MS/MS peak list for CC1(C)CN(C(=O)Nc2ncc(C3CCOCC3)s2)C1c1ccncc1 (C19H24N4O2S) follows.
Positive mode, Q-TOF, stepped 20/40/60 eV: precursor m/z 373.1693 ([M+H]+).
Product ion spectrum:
373.170 50
240.081 18
211.054 100
189.103 6
185.075 4
163.124 46
134.097 20
107.061 63
106.066 2
93.058 3
80.051 11
CCS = 203.4
